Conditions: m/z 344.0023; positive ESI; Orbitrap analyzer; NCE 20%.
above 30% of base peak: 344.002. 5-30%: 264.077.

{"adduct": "[M+H]+", "formula": "C15H10BrN3O2", "neutral_losses": "BrH (hydrogen bromide) to 264.077", "rdbe": "12", "groups": "amide; benzene ring; furan; pyrimidine; aryl bromide", "smiles": "c1cccc(-c2ncc(NC(=O)c3ccc(Br)o3)cn2)c1"}
